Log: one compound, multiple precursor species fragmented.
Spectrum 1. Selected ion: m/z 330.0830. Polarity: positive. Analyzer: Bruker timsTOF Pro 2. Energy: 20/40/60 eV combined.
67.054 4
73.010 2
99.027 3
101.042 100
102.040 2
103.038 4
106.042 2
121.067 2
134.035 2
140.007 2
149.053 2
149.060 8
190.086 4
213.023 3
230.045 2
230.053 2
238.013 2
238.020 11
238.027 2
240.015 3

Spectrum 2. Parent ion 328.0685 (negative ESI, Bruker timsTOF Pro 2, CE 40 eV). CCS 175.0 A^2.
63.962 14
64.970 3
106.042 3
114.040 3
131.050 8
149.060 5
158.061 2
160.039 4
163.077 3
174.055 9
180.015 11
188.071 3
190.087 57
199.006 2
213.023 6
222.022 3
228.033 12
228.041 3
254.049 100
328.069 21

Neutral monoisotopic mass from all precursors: 329.0757 from 330.0830 as [M+H]+; 329.0758 from 328.0685 as [M-H]-.
- Give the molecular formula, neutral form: C14H19NO4S2
- Assign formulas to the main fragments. from the [M-H]- precursor, 254.049 C11H12NO4S-, 228.033 C9H10NO4S-, 180.015 C5H10NO2S2-, 131.050 C9H7O-, 63.962 O2S-
- SMILES: COC(=O)c1cccc(S(=O)(=O)NC2CCSCC2)c1C
